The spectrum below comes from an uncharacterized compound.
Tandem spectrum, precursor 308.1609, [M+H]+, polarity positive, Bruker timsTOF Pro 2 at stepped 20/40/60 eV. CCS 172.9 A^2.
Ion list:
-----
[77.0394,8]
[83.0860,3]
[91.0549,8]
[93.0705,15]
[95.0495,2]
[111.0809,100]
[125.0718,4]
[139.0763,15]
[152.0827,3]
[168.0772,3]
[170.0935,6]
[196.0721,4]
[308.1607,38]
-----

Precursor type [M+H]+; M(neutral) = 308.1609 - 1.0073 = 307.1536 Da.
Of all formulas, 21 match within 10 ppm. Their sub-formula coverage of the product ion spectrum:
C15H21N3O4 +1.4 ppm, 100%
C13H23F2N3OS +2.1 ppm, 100%
C9H22N7O3P +4.7 ppm, 98%
C13H20F3N3O2 +9.3 ppm, 100%
Equal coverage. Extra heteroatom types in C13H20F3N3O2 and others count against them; C15H21N3O4 stands (+1.4 ppm, RDBE 7).
Taking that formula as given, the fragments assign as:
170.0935 C7H12N3O2+, loss of C8H10O2
139.0763 C8H11O2+, loss of C7H11N3O2
125.0718 C6H9N2O+, loss of C9H13NO3
111.0809 C7H11O+, loss of C8H11N3O3
93.0705 C7H9+, loss of C8H13N3O4
91.0549 C7H7+, loss of C8H15N3O4
77.0394 C6H5+, loss of C9H17N3O4
The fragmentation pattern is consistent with CC1(C(=O)N2CCC(c3n[nH]c(=O)o3)CC2)CC2CCC1O2, formula C15H21N3O4.
